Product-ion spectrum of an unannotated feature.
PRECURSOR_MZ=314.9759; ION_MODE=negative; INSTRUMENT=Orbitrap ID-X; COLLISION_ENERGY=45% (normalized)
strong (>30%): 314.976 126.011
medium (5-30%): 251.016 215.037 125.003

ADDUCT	[M-H]-
FORMULA	C12H10Cl2N2O2S
SMILES	c1cccc(NS(=O)(=O)c2ccc(Cl)c(N)c2)c1Cl
